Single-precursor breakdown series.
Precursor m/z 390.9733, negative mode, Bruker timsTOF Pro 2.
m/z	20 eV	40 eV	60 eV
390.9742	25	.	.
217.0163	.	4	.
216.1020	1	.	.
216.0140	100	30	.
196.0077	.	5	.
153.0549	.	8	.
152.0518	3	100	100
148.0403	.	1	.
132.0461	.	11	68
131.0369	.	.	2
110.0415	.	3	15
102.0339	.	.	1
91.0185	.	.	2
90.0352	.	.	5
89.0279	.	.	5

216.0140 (C8H7FNO3S-) rules the low-energy spectrum, and 152.0518 (C8H7FNO-) rules the high-energy one.
{"adduct": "[M-H]-", "fragments": "216.0140 C8H7FNO3S-; 152.0518 C8H7FNO-; 110.0415 C6H5FN-", "formula": "C14H11Cl2FN2O4S", "name": "N-{5-[(4,5-dichloro-2-hydroxyphenyl)sulfamoyl]-2-fluorophenyl}acetamide", "smiles": "CC(=O)Nc1cc(S(=O)(=O)Nc2cc(Cl)c(Cl)cc2O)ccc1F"}
